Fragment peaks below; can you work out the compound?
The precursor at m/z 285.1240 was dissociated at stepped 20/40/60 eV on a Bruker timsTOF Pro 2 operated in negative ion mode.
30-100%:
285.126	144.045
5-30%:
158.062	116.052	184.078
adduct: [M-H]-
formula: C16H18N2O3
rdbe: 9
groups: amide; benzene ring; pyridine; morpholine
smiles: CC1CN(C(=O)c2cc3ccccc3c(=O)[nH]2)CC(C)O1
